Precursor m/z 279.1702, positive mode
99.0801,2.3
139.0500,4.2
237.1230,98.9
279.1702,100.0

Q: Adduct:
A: [M+H]+
Q: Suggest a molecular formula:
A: C15H22N2O3
Q: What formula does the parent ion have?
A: C15H23N2O3+
Q: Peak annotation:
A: 237.1230 C12H17N2O3+; 139.0500 C6H7N2O2+
Q: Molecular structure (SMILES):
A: CC(C)Oc1cncc(C(=O)NC2(C)CCCOC2)c1
Q: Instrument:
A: Orbitrap ID-X
Q: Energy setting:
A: 20% (normalized)
